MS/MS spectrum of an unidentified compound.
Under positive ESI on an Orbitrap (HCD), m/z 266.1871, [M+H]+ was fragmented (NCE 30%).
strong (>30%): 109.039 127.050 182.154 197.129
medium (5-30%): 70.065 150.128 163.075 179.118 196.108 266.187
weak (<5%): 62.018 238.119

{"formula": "C14H23N3O2", "smiles": "CCC(CC)n1nc(C(=O)N2CC(C)(O)C2)cc1C"}
